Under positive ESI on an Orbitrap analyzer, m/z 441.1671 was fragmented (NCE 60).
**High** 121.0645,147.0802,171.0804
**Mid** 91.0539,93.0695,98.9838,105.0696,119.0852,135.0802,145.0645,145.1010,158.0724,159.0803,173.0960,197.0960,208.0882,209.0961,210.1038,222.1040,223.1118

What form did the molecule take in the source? [M+H]+. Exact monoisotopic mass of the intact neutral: 440.1600. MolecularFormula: C21H29O8P. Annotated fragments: 173.0960 C12H13O+, 171.0804 C12H11O+, 147.0802 C10H11O+, 121.0645 C8H9O+, 119.0852 C9H11+, 105.0696 C8H9+, 98.9838 H4O4P+, 91.0539 C7H7+. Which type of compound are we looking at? Steroids and steroid derivatives / Pregnane steroids. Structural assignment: CC12C=CC(=O)C=C1CCC1C2C(O)CC2(C)C1CCC2(O)C(=O)COP(=O)(O)O. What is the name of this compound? Prednisolone phosphate.
